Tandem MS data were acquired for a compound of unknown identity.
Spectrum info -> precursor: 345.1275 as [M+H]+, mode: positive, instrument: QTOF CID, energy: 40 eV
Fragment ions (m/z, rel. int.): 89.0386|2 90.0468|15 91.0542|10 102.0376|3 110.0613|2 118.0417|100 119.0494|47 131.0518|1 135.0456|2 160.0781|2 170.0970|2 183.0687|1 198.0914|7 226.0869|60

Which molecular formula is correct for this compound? C18H20N2O3S. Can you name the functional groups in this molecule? amide; benzene ring; pyridine. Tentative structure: Cc1ccc(OCc2cccc(C(=O)N3CCS(=O)CC3)c2)cn1.
